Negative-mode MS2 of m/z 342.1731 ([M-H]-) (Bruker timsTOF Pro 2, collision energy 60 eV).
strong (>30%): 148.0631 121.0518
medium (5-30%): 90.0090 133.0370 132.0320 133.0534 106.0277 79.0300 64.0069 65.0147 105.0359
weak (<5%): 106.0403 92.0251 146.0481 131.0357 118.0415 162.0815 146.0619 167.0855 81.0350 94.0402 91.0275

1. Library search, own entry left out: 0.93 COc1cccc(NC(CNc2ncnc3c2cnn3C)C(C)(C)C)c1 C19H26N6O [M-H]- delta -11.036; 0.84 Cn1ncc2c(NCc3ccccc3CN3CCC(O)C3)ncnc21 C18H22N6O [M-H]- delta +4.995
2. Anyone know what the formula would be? C21H21N5
3. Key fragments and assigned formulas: 148.0631 C6H6N5-, 146.0481 C6H4N5-, 133.0534 C6H5N4-, 132.0320 C5H2N5-, 131.0357 C6H3N4-, 121.0518 C5H5N4-
4. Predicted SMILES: Cn1ncc2c(NCCC(c3ccccc3)c3ccccc3)ncnc21
5. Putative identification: N-(3,3-diphenylpropyl)-1-methyl-1H-pyrazolo[3,4-d]pyrimidin-4-amine
